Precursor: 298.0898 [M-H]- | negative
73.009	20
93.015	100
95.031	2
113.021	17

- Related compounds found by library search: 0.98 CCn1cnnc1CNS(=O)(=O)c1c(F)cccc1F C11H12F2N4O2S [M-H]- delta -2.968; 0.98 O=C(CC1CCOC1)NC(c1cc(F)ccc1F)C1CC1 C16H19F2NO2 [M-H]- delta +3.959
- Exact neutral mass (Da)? 299.0969
- Formula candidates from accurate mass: C14H15F2NO4 (+0.5 ppm), C7H15F2N7O2S (-1.8 ppm), C9H15F6NO3 (+4.9 ppm); 38 CHNOPSFCl formulas within 10 ppm
- What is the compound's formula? C14H15F2NO4
- Substructures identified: carboxylic acid; amide; benzene ring; aryl fluoride
- Proposed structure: O=C(O)CN(C(=O)c1cc(F)ccc1F)C1CCOCC1
- What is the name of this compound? 2-[1-(2,5-difluorophenyl)-N-(oxan-4-yl)formamido]acetic acid
- MS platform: Bruker timsTOF Pro 2
- Energy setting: 60 eV
- Collision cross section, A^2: 166.8
